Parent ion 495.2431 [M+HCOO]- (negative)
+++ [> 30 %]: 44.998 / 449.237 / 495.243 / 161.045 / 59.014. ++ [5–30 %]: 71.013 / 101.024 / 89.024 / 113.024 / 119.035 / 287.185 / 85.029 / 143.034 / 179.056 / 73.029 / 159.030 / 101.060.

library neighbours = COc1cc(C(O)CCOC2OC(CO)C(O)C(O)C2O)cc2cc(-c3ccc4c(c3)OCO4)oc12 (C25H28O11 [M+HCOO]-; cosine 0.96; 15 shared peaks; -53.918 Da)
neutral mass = 450.2465
formula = C21H38O10
class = Prenol lipids / Terpene glycosides
smiles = CC(C)(OC1OC(CO)C(O)C(O)C1O)C1CCC(O)(CO)C2CC(O)C(C)(O)C2C1
name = Atractyloside B
main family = Asteraceae
instrument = Orbitrap ID-X
collision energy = stepped or merged NCE 20/30/60
